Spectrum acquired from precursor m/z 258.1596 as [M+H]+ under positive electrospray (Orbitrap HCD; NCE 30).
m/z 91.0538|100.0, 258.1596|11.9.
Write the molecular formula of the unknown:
C15H19N3O
Annotate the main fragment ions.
91.0538 C7H7+
In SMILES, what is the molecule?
c1ccc(CNc2nnc(CC3CCCC3)o2)cc1
